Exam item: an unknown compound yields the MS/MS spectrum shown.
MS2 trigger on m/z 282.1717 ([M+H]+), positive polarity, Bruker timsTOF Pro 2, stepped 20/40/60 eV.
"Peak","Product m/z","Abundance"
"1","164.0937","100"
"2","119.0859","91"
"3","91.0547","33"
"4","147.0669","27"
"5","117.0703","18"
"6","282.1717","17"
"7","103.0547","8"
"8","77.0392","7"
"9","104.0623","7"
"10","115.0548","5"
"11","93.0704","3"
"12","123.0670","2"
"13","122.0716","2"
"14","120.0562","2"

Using [M+H]+, the arithmetic 282.1717 - 1.0073 gives 281.1644 Da for M.
14 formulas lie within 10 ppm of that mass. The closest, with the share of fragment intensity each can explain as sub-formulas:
C16H19N5 +1.3 ppm, 100%
C13H20FN5O -2.7 ppm, 100%
C15H24ClN3 -5.2 ppm, 56%
Coverage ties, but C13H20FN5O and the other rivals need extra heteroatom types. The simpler C16H19N5 is right (+1.3 ppm; RDBE 10).
Annotated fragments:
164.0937 C7H10N5+, loss of C9H10
147.0669 C7H7N4+, loss of C9H13N
119.0859 C9H11+, loss of C7H9N5
117.0703 C9H9+, loss of C7H11N5
103.0547 C8H7+, loss of C8H13N5
91.0547 C7H7+, loss of C9H13N5; benzyl/tropylium
77.0392 C6H5+, loss of C10H15N5; phenyl
Compound: Cc1nc(NC(C)c2ccccc2C)c2cnn(C)c2n1; Formula: C16H19N5
